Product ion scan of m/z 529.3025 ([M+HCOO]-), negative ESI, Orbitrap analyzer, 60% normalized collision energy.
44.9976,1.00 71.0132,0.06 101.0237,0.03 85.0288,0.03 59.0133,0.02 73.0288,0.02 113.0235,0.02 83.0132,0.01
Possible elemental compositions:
C25H48ClF2O2P (-1.1 ppm), C22H49ClN4OS2 (+1.4 ppm), C26H44O8 (+1.4 ppm), C27H45FO4S (+4.2 ppm), C24H47ClF2N2OS (-4.7 ppm); 50 CHNOPSFCl formulas within 5 ppm
Neutral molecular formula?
C26H44O8
Deduce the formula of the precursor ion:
C27H45O10-
Top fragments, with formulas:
71.0132 C3H3O2-, 44.9976 CHO2-
Neutral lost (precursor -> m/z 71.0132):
C24H42O8
In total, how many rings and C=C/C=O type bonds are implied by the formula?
5
Chemical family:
Prenol lipids
NPClassifier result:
Terpenoids; Diterpenoids; Pimarane and Isopimarane diterpenoids
Groups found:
alcohol, glycoside
2D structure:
CC1(C(O)CO)C=C2CCC3C(C)(C)C(OC4OC(CO)C(O)C(O)C4O)CCC3(C)C2CC1
Proposed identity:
Darutoside
Known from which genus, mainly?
Sigesbeckia
